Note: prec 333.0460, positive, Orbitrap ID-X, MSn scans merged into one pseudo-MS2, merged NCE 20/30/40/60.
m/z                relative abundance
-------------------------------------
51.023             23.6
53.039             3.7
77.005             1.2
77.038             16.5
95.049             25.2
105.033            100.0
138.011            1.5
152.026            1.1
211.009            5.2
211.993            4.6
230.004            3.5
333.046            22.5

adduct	[M+H]+
formula	C16H13ClN2O2S
smiles	c1cccc(C(=O)N2CC(O)N(c3ccc(Cl)cc3)C2=S)c1
